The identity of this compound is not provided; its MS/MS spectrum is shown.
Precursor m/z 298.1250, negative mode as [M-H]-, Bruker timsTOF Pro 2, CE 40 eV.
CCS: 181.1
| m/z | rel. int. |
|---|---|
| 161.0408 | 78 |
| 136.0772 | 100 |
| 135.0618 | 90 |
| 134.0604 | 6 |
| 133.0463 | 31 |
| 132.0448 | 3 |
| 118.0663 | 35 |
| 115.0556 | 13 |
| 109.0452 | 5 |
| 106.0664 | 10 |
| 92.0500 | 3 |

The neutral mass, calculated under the [M-H]- assumption, is 298.1250 + 1.0073 = 299.1323 Da.
Taking C18H18FNO2 from the 29 candidates at 10 ppm (+0.4 ppm error, RDBE 10).
Breaking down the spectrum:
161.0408 C10H6FO-, loss of C8H11NO
136.0772 C8H10NO-, loss of C10H7FO
135.0618 C9H8F-, loss of C9H9NO2
133.0463 C9H6F-, loss of C9H11NO2
118.0663 C8H8N-, loss of C10H9FO2
115.0556 C9H7-, loss of C9H10FNO2
106.0664 C7H8N-, loss of C11H9FO2
Substructure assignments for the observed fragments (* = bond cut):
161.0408 *C(=O)C1CC1c1cccc(F)c1
136.0772 *Nc1ccc(CCO)cc1
135.0618 *C1CC1c1cccc(F)c1
133.0463 *C1CC1c1cccc(F)c1
The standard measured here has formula C18H18FNO2 and structure O=C(Nc1ccc(CCO)cc1)C1CC1c1cccc(F)c1.
